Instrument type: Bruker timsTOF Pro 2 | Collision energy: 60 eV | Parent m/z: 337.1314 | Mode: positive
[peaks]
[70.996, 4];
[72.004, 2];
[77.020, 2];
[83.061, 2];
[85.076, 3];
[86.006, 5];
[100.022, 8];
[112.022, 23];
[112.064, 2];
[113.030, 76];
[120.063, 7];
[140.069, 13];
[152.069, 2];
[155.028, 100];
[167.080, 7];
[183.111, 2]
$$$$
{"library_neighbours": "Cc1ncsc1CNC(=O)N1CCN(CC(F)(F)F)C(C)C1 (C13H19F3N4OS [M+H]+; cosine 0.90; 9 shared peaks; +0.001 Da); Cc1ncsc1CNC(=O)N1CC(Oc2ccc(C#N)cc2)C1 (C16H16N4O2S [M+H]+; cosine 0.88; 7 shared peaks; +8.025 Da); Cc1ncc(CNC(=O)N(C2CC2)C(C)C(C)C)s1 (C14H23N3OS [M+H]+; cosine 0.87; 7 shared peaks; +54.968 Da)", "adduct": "[M+H]+", "formula": "C13H19F3N4OS", "fragments": "167.080 C6H10F3N2+; 155.028 C6H7N2OS+; 140.069 C5H9F3N+; 120.063 C5H8F2N+; 100.022 C4H6NS+", "smiles": "Cc1ncc(CNC(=O)N2CCN(C(C)C(F)(F)F)CC2)s1"}
